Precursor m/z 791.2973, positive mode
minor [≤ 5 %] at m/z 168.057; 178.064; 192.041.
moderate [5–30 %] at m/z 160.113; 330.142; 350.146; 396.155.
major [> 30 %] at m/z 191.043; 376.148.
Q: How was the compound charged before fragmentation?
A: [2M+H]+
Q: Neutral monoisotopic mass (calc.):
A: 395.1457
Q: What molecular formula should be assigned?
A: C19H20F3N3O3
Q: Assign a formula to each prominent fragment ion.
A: 330.142 C18H18F2N3O+; 160.113 C11H14N+
Q: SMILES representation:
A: c1cccc(C2(C(=O)O)CCN(C(=O)c3cnn(CC)c3C(F)(F)F)CC2)c1
Q: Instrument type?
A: Bruker timsTOF Pro 2
Q: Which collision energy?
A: 60 eV
Q: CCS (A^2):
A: 279.1
